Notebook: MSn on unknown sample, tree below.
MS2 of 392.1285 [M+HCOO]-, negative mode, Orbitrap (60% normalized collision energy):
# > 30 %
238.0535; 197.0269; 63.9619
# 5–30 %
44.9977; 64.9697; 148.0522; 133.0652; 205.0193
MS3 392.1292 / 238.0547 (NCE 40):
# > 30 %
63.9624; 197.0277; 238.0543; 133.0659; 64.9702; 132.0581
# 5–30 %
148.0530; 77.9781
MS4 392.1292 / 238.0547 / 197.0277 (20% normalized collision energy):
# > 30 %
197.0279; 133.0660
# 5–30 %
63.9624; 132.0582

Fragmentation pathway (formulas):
C18H22N3O5S-, minus C7H10N2O2 gives C11H12NO3S-, minus C2H3N gives C9H9O3S-
Anyone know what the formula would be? C17H21N3O3S
Can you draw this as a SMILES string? c12ccc(S(=O)(=O)NC3CC(Cn4cccn4)C3)cc1CC(C)O2
